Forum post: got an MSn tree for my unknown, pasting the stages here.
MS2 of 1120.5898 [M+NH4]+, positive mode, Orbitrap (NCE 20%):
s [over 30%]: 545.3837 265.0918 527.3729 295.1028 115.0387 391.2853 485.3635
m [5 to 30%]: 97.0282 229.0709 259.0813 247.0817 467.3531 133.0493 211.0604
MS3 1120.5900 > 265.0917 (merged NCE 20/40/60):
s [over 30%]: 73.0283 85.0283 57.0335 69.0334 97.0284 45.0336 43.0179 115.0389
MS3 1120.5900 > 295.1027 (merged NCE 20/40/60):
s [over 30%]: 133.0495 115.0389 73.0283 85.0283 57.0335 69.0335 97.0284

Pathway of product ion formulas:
C54H90NO23+ -(C44H73NO15)-> C10H17O8+
C54H90NO23+ -(C43H71NO14)-> C11H19O9+
{"formula": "C54H86O23", "smiles": "O(C(C)=O)C1C(C(C)C(=C)C)OC23CC4(CO2)C(CCC2C5(C)CCC(OC6OCC(O)C(OC7OC(CO)C(O)C(OC8OCC(O)C(O)C8O)C7O)C6OC6OC(CO)C(O)C6O)C(C)(C)C5CCC24C)C3C1(C)O"}
